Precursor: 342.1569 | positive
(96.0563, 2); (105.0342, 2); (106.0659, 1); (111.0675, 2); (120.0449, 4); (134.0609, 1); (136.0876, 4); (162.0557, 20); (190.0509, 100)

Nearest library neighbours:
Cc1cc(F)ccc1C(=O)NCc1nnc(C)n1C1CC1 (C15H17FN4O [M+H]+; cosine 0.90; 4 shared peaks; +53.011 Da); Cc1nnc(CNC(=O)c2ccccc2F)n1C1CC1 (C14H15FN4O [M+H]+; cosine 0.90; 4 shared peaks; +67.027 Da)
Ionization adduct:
[M+H]+
Formula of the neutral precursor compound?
C17H19N5O3
Fragment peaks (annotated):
190.0509 C10H8NO3+, 162.0557 C9H8NO2+, 136.0876 C7H10N3+, 120.0449 C7H6NO+
Identify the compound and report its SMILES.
Cc1nnc(CNC(=O)c2ccc3c(c2)N(C)C(=O)CO3)n1C1CC1
MS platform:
Bruker timsTOF Pro 2
Collision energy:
40 eV
CCS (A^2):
188.0
